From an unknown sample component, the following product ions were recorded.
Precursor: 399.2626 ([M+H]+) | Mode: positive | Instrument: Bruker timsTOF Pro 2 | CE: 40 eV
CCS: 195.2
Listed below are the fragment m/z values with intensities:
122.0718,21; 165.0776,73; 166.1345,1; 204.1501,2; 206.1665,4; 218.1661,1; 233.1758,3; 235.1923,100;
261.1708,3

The [M+H]+ assignment implies a neutral mass of 399.2626 - 1.0073 = 398.2553 Da.
formula_candidates=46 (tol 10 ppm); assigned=C20H30N8O; error=+2.7 ppm; rdbe=10
Annotated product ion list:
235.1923 C13H23N4+, loss of C7H8N4O
233.1758 C13H21N4+, loss of C7H10N4O
206.1665 C12H20N3+, loss of C8H11N5O
165.0776 C7H9N4O+, loss of C13H22N4
122.0718 C6H8N3+, loss of C14H23N5O
Cleaved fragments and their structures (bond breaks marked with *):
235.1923 *N1CCCC(c2n[nH]c(C3CCCCC3)n2)C1
233.1758 *N1CCCC(c2n[nH]c(C3CCCCC3)n2)C1
165.0776 *C(=O)NCc1nnc2n1CCC2
122.0718 *Cc1nnc2n1CCC2
Compound: O=C(NCc1nnc2n1CCC2)N1CCCC(c2n[nH]c(C3CCCCC3)n2)C1; Formula: C20H30N8O
The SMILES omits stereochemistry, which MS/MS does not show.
